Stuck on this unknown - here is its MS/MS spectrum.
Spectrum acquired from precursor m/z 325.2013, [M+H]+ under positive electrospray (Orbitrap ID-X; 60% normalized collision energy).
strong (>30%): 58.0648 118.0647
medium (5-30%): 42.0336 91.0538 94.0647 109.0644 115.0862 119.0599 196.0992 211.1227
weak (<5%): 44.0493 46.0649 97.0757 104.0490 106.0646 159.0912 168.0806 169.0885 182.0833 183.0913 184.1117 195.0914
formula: C19H24N4O
smiles: O=C(CN1CC=C(c2cnn(-c3ccc(C)cc3)c2)CC1)NCC
